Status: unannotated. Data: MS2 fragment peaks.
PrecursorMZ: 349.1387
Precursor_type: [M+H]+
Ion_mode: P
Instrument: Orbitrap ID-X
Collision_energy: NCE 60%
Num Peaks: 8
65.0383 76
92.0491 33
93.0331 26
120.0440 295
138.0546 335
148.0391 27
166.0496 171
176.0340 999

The [M+H]+ assignment implies a neutral mass of 349.1387 - 1.0073 = 348.1314 Da.
41 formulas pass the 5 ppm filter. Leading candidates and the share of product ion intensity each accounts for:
C9H23F2N6O2PS +1.5 ppm, 64%
C17H20N2O6 -2.0 ppm, 100%
C8H19F3N8O2S +3.0 ppm, 64%
Fragments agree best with C17H20N2O6, which has 9 rings plus double bonds and a -2.0 ppm error.
Fragments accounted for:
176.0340 C9H6NO3+, loss of C8H15NO3
166.0496 C8H8NO3+, loss of C9H13NO3
138.0546 C7H8NO2+, loss of C10H13NO4
120.0440 C7H6NO+, loss of C10H15NO5
65.0383 C5H5+, loss of C12H16N2O6
Possible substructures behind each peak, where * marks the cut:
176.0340 *C(=O)c1cccc2c1oc(=O)n2C
166.0496 *C(=O)C(O)C1CCN(C(*)=O)CC1
Match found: C17H20N2O6 / COC(=O)C(O)C1CCN(C(=O)c2cccc3c2oc(=O)n3C)CC1
